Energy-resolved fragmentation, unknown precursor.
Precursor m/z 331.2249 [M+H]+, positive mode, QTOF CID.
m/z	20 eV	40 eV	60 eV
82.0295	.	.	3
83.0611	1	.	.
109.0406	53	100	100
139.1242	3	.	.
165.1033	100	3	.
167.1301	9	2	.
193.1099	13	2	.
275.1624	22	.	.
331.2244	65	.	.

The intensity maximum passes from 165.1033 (C9H13N2O+) at low energy to 109.0406 (C5H5N2O+) at high energy.
Fragments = 275.1624 C13H19N6O+, 193.1099 C9H13N4O+, 165.1033 C9H13N2O+, 109.0406 C5H5N2O+
Formula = C17H26N6O
Smiles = [nH]1nc(C2CCCCN2C(=O)c2cnn(C(C)(C)C)c2C)nc1C
